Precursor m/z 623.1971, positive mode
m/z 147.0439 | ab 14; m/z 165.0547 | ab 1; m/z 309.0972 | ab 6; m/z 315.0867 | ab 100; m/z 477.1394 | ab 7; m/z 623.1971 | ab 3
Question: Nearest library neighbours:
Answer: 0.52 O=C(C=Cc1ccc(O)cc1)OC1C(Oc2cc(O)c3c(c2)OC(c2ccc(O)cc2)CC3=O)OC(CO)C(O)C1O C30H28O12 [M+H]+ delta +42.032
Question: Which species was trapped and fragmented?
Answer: [M+H]+
Question: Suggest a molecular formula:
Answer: C29H34O15
Question: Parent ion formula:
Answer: C29H35O15+
Question: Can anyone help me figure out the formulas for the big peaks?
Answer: 477.1394 C23H25O11+; 315.0867 C17H15O6+; 309.0972 C15H17O7+; 147.0439 C9H7O2+
Question: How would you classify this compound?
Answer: Flavonoids / Flavonoid glycosides
Question: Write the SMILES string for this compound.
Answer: COc1ccc(-c2cc(=O)c3c(O)c(OC)c(OC4OC(CO)C(O)C(O)C4OC4OC(C)C(O)C(O)C4O)cc3o2)cc1
Question: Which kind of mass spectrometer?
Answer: Orbitrap ID-X
Question: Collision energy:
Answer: NCE 15
